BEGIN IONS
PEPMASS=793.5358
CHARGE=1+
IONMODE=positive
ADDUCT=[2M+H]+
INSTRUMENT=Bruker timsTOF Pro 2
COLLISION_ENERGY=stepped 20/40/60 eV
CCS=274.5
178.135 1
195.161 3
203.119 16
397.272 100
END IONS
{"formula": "C22H32N6O", "fragments": "397.272 C22H33N6O+, 203.119 C12H15N2O+", "groups": "amide, pyridine, piperidine", "smiles": "CCC(NC(=O)C1CCN(c2ccc(C)cn2)CC1)c1nnc2n1CCCCC2"}
